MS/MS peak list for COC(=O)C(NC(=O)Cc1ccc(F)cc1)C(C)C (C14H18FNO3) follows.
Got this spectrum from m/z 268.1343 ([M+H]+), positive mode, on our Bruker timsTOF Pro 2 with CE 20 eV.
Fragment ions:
ms2 = [(72.0814,999),(109.0453,471),(132.1024,622),(208.1138,759),(236.1086,30),(268.1364,23)]
CCS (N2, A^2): 156.8
